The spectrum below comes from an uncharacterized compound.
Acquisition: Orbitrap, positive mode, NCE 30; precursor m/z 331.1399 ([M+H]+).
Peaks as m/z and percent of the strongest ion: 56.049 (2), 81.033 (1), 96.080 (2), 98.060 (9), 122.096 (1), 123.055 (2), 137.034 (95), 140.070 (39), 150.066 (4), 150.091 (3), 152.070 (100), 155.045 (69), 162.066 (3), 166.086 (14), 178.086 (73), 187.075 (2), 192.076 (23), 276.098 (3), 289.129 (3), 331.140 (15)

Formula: C16H18N4O4
Smiles: Cc1cc(OC2CN(C(=O)c3ccc(=O)n(C)n3)C2)cc(=O)n1C
